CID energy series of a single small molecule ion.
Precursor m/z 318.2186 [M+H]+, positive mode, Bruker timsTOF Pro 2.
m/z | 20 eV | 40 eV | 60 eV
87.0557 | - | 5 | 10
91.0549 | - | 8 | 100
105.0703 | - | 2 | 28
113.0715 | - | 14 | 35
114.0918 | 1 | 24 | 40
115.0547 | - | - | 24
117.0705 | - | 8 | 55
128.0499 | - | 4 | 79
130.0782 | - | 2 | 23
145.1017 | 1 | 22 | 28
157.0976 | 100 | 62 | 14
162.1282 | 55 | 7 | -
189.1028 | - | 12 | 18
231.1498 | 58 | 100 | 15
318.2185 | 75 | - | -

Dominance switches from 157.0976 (C7H13N2O2+) to 91.0549 (C7H7+) across the collision energy range.
formula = C18H27N3O2
smiles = CC1CC(c2ccccc2)CN1C(=O)NCCN1CCOCC1
